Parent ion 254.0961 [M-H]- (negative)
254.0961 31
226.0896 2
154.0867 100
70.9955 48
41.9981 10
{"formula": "C11H17N3O2S", "fragments": "154.0867 C8H12NO2-; 41.9981 CNO-", "groups": "amide; alcohol", "smiles": "Cc1nnsc1C(=O)NCC1(O)CCCCC1", "instrument": "Orbitrap ID-X", "collision_energy": "NCE 15%"}
